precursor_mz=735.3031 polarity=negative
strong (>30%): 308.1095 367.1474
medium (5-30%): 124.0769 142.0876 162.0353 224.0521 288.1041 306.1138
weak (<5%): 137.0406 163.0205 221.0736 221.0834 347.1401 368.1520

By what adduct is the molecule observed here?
[2M-H]-
Give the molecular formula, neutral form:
C18H22F2N2O4
Structural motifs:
carboxylic acid, amide, benzene ring, aryl fluoride
Elucidated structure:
CC(=O)NC(CC(=O)NC1CCC(C(=O)O)CC1)c1ccc(F)cc1F
Which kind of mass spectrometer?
Bruker timsTOF Pro 2
Energy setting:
60 eV
Collision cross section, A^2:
272.7
